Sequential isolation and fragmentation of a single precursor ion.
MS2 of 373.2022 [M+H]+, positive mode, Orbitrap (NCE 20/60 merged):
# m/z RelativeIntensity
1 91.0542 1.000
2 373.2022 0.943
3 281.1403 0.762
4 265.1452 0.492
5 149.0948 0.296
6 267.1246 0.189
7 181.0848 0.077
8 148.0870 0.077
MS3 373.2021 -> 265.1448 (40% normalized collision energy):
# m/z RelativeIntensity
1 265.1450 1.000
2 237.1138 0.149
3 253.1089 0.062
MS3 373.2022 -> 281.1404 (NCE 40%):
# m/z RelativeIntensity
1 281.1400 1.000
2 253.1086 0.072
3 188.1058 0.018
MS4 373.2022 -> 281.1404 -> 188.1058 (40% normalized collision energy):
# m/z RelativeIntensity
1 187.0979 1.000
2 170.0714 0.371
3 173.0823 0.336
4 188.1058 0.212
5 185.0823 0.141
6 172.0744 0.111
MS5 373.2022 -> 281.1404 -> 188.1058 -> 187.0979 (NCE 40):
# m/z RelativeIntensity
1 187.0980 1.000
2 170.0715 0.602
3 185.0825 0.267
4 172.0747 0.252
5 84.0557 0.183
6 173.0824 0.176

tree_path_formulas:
C23H25N4O+ -(C7H8O)-> C16H17N4+
C23H25N4O+ -(C7H8)-> C16H17N4O+ -(C6H5O)-> C10H12N4+ -(H)-> C10H11N4+
{"formula": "C23H24N4O", "smiles": "c1ccc(CNc2nc(N3CCOc4ccccc43)nc3c2CCCC3)cc1"}
